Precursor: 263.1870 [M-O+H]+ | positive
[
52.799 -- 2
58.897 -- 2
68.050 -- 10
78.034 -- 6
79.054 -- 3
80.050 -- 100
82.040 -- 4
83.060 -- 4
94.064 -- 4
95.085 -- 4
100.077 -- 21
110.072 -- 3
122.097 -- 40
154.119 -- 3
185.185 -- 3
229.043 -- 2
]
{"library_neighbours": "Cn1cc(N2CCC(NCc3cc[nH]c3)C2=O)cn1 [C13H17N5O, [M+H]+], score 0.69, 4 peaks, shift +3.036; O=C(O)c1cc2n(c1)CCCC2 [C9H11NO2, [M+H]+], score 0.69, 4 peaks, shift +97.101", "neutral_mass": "278.1743", "candidate_formulas": "C14H22N4O2 (+1.3 ppm), C11H23FN4O3 (-2.8 ppm), C9H23ClN8 (+4.4 ppm), C13H27ClN2O2 (-5.3 ppm), C13H26O6 (+6.1 ppm); 7 CHNOPSFCl formulas within 10 ppm", "formula": "C14H22N4O2", "rdbe": "6", "smiles": "C1N(C)CCC12CCN(C(=O)c1cc(OC)n(C)n1)C2", "instrument": "Bruker timsTOF Pro 2", "collision_energy": "60 eV", "ccs": "237.8"}
